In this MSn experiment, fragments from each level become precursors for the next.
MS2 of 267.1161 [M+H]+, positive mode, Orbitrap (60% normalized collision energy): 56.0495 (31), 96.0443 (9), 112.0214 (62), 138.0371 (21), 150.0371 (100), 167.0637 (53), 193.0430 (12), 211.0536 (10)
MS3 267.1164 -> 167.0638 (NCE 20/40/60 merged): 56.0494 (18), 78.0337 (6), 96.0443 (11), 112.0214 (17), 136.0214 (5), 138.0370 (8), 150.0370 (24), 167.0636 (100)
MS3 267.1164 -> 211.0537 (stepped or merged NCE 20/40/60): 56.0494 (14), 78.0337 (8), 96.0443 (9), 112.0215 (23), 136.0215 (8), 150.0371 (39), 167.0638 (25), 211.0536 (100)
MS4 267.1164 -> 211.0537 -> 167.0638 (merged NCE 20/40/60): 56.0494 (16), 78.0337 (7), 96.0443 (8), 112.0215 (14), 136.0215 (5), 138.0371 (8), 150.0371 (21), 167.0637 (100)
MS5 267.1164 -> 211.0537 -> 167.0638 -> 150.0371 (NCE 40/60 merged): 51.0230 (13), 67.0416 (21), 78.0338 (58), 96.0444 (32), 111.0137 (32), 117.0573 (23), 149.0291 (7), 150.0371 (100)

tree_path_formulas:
C13H19N2O2S+ -(C5H8O2)-> C8H11N2S+
C13H19N2O2S+ -(C4H8)-> C9H11N2O2S+ -(CO2)-> C8H11N2S+ -(H3N)-> C8H8NS+
Q: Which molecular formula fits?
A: C13H18N2O2S
Q: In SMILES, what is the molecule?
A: CC(C)(C)OC(=O)N1CC(Sc2ccccn2)C1
Q: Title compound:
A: TERT-BUTYL 3-(PYRIDIN-2-YLTHIO)AZETIDINE-1-CARBOXYLATE
